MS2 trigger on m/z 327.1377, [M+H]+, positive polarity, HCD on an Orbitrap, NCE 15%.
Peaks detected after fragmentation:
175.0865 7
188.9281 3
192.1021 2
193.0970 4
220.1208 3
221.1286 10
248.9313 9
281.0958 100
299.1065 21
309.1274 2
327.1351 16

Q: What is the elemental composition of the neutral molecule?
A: C15H22N2O4S
Q: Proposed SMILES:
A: CCCS(=O)(=O)N1CCc2ccc(NC(=O)OCC)cc2C1
